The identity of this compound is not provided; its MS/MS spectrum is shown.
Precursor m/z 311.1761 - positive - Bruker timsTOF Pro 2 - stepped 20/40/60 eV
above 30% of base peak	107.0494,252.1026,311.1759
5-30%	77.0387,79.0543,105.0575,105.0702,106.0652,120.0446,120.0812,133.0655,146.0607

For [M+H]+ the neutral molecule weighs 311.1761 - 1.0073 = 310.1688.
My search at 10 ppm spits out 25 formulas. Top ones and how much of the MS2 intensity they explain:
C12H22N8S 0.0 ppm, 71%
C16H23FN2O3 -1.4 ppm, 58%
C10H24FN6O2P +1.9 ppm, 59%
C19H22N2O2 +2.2 ppm, 100%
C14H23ClN6 +5.0 ppm, 82%
Record: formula C19H22N2O2; mass accuracy +2.2 ppm; RDBE 10; chosen by fragment support.
Fragments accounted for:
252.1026 C16H14NO2+, loss of C3H9N
146.0607 C9H8NO+, loss of C10H15NO
107.0494 C7H7O+, loss of C12H16N2O
105.0575 C7H7N+, loss of C12H16NO2
77.0387 C6H5+, loss of C13H18N2O2; phenyl
Formula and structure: C19H22N2O2; CC(C)NC(=O)c1ccc(NCC2Cc3ccccc3O2)cc1
